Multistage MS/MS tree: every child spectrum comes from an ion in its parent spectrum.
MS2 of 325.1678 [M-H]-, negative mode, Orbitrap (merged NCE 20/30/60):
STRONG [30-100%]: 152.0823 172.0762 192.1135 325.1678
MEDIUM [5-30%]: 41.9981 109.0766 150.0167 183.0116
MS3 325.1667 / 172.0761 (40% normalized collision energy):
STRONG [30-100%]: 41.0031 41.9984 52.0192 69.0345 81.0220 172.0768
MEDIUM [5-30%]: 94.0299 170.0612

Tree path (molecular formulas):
C18H21N4O2-, minus C7H11N3O gives C11H10NO-
1. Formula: C18H22N4O2
2. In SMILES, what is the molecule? CCc1nn(C)cc1C(=O)NC1CCC(=O)NC1c1ccccc1
3. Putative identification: rac-3-ethyl-1-methyl-N-[(2R,3S)-6-oxo-2-phenylpiperidin-3-yl]-1H-pyrazole-4-carboxamide
